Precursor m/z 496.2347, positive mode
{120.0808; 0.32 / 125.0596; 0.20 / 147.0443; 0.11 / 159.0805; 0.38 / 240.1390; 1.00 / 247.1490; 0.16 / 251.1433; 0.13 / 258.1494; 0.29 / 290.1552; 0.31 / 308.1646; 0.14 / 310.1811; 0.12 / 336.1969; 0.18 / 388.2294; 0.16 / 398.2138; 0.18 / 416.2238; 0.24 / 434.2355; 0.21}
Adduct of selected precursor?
[M+H]+
Deduce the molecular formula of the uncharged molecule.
C28H33NO7
What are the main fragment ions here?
434.2355 C27H32NO4+; 416.2238 C27H30NO3+; 120.0808 C8H10N+
Anyone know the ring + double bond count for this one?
13
Based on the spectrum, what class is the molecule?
Alkaloids and derivatives / Cytochalasans
NPClassifier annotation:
Alkaloids / Pseudoalkaloids
Top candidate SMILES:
C1(=O)C(C)CC=CC2C3OC3(C)C(C)C3C(Cc4ccccc4)NC(=O)C23OC(=O)OC=CC1(C)O
Which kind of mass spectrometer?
Orbitrap ID-X
CE:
NCE 20
